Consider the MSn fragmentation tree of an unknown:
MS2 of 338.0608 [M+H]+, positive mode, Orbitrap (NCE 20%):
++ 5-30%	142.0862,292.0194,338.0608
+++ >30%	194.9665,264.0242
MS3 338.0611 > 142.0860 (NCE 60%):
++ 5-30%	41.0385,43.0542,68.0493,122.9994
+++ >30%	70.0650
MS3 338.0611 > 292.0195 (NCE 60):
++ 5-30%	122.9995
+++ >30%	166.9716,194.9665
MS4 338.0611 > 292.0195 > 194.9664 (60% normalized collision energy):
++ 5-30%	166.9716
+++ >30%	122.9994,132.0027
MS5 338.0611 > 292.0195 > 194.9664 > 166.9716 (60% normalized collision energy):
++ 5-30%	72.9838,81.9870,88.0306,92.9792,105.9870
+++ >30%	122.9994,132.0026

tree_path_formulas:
C16H17ClNO3S+ -(C9H5ClOS)-> C7H12NO2+
C16H17ClNO3S+ -(C2H6O)-> C14H11ClNO2S+ -(C5H7NO)-> C9H4ClOS+ -(CO)-> C8H4ClS+
- Identify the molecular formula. C16H16ClNO3S
- Canonical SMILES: CCOC(=O)C1CCCN1C(=O)c1sc2ccccc2c1Cl
